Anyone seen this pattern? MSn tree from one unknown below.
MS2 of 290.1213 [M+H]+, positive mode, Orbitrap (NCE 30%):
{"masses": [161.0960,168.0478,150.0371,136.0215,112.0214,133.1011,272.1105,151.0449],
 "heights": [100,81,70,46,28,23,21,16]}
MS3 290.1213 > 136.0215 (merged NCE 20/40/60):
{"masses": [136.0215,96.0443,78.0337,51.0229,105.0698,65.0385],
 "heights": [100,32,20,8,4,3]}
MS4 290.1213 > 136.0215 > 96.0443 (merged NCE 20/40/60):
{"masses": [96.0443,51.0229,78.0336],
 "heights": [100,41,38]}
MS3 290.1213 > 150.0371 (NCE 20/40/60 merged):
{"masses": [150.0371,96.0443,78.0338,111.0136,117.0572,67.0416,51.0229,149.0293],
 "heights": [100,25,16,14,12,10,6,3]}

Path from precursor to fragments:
C16H20NO2S+ -(C9H14O2)-> C7H6NS+
C16H20NO2S+ -(C8H12O2)-> C8H8NS+
- Predicted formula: C16H19NO2S
- Annotated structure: C(Oc1c(C)cccc1C)C(O)CSc1ccccn1
